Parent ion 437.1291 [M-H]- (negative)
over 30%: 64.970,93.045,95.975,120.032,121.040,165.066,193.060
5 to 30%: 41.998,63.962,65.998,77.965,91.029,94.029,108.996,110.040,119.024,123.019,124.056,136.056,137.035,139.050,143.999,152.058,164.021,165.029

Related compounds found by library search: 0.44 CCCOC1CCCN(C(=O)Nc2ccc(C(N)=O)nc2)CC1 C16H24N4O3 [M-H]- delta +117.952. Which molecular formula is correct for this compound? C19H23FN4O5S. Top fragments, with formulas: 121.040 C6H5N2O-, 120.032 C6H4N2O-, 93.045 C5H5N2-. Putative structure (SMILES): CCOC(=O)C1=CN(CC(=O)N2CCN(c3ccc(F)cc3)CC2)S(=O)(=O)N=C1C. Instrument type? Orbitrap ID-X. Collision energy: NCE 60.
